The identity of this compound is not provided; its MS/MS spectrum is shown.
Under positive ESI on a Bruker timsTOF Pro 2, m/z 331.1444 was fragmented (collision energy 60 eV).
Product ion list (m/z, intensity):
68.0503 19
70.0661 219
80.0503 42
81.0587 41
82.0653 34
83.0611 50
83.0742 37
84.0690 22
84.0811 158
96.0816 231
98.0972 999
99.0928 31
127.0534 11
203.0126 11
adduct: [M+H]+
formula: C13H22N4O4S
smiles: CN1CCCC(N(C)S(=O)(=O)c2cn(C)c(=O)n(C)c2=O)C1
